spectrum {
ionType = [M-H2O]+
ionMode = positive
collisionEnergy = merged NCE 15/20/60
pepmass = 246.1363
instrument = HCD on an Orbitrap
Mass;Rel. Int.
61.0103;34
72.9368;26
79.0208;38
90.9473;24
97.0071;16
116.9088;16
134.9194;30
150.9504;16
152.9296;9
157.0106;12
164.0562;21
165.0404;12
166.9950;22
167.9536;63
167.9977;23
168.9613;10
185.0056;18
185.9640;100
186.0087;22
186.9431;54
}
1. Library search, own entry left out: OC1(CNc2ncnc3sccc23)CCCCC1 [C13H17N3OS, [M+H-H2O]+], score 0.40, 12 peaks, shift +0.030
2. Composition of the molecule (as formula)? C14H20N2O3
3. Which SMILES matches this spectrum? Cc1cc(=O)c(C(=O)NC(C)(C)CO)cn1C1CC1
4. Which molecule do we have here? 1-cyclopropyl-N-(1-hydroxy-2-methylpropan-2-yl)-6-methyl-4-oxo-1,4-dihydropyridine-3-carboxamide
